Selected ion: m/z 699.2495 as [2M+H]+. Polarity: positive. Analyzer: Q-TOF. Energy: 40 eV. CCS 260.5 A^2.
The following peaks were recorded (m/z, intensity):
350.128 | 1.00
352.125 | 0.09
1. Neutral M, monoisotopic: 349.1209
2. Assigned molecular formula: C15H19N5O3S
3. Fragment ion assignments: 350.128 C15H20N5O3S+
